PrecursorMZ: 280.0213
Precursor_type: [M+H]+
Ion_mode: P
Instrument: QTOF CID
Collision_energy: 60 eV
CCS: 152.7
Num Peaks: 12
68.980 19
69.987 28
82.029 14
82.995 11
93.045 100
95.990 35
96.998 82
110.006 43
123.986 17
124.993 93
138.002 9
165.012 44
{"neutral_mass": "279.0136", "precursor_ion": "C11H10N3O2S2+", "fragments": "165.012 C7H5N2OS+; 96.998 C4H3NS+; 95.990 C4H2NS+", "formula": "C11H9N3O2S2", "rdbe": "9", "groups": "thioether; thiophene; pyrimidine", "smiles": "c12ccsc1nc(SCc1ccon1)n(C)c2=O"}
